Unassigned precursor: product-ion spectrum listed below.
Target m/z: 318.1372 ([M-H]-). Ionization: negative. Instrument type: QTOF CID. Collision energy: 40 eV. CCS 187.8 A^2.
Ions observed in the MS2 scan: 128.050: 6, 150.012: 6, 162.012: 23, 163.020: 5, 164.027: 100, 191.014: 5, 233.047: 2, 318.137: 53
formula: C17H22ClN3O
smiles: CN(C)C1CCCC1NC(=O)Cc1c[nH]c2ccc(Cl)cc12
name: 2-(5-chloro-1H-indol-3-yl)-N-[(1R,2R)-2-(dimethylamino)cyclopentyl]acetamide
